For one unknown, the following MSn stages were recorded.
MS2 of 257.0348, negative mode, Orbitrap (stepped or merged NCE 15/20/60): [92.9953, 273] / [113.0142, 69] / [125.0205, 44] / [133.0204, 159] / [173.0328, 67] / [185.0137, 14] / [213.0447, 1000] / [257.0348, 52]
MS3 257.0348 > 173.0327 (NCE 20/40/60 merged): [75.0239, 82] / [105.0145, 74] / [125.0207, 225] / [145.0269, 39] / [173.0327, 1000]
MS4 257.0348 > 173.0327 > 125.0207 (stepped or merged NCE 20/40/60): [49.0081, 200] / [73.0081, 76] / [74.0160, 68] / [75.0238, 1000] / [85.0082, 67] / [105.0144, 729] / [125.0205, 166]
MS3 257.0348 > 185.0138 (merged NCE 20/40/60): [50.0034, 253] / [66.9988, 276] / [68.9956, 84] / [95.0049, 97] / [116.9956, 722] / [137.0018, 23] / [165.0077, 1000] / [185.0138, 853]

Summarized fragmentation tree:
C8H6F5N2O2- -(CH2F2O2)-> C7H4F3N2- -(FHN2)-> C7H3F2-
C8H6F5N2O2- -(C3H4O2)-> C5H2F5N2-
Question: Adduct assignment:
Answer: [M-H]-
Question: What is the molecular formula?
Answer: C8H7F5N2O2
Question: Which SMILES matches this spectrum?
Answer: CCn1nc(C(F)(F)F)c(C(=O)O)c1C(F)F
